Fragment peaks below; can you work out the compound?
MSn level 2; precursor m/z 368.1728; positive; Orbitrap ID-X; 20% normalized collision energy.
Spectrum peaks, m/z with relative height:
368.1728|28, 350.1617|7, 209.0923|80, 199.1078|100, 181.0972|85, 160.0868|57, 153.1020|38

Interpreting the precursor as [M+H]+ gives M = 368.1728 - 1.0073, i.e. 367.1655 Da.
Even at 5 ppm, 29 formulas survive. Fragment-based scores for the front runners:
C16H22FN5O4 -0.2 ppm, 100%
C17H26N3O4P -1.6 ppm, 100%
C18H26ClN3O3 -2.0 ppm, 100%
C19H21N5O3 +3.0 ppm, 100%
Parsimony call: C19H21N5O3 (+3.0 ppm, RDBE 12) beats C16H22FN5O4, which covers the fragments equally but needs more heteroatom kinds.
Identify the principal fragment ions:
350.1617 C19H20N5O2+, loss of water (H2O)
209.0923 C10H13N2O3+, loss of C9H9N3
181.0972 C9H13N2O2+, loss of C10H9N3O
160.0868 C9H10N3+, loss of C10H12N2O3
153.1020 C8H13N2O+, loss of C11H9N3O2
Result: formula C19H21N5O3, SMILES O=C(CN1C(=O)NC2(CCCCC2)C1=O)Nc1cccc(-c2cn[nH]c2)c1
